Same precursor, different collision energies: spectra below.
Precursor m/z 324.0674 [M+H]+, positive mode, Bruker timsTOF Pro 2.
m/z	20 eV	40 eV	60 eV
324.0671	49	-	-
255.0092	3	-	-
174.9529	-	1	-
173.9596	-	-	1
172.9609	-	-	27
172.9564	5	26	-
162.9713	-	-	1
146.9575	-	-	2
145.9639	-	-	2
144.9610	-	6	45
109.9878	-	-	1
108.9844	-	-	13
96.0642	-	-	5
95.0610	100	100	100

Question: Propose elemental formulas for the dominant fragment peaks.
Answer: 172.9564 C7H3Cl2O+; 144.9610 C6H3Cl2+; 108.9844 C6H2Cl+; 95.0610 C5H7N2+
Question: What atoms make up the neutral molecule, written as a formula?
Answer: C15H15Cl2N3O
Question: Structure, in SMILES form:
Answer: Cn1ccnc1CN(C(=O)c1cc(Cl)cc(Cl)c1)C1CC1
Question: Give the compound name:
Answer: 3,5-dichloro-N-cyclopropyl-N-[(1-methyl-1H-imidazol-2-yl)methyl]benzamide
